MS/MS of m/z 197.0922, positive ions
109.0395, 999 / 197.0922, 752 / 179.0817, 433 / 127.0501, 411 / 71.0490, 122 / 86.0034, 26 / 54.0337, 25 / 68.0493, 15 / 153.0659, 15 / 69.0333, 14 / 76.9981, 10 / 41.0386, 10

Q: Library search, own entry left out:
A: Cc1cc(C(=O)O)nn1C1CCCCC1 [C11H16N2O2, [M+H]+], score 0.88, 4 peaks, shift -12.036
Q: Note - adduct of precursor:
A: [M+H]+
Q: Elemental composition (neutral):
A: C9H12N2O3
Q: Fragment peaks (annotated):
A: 179.0817 C9H11N2O2+; 127.0501 C5H7N2O2+; 109.0395 C5H5N2O+
Q: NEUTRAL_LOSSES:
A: H2O (water) to 179.0817
Q: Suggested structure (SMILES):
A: Cn1nc(C(=O)O)cc1C1CCCO1
Q: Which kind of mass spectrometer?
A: Orbitrap ID-X
Q: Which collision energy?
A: NCE 45
